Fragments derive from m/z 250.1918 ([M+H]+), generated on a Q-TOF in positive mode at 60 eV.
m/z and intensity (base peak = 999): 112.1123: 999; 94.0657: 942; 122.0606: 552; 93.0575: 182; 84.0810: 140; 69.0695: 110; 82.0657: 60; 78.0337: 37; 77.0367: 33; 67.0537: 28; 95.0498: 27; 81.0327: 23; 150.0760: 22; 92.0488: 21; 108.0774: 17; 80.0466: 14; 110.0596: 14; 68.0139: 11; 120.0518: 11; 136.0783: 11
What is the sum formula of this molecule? C14H23N3O. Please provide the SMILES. Cc1ccc(O)c(CNCCN2CCCCC2)n1.
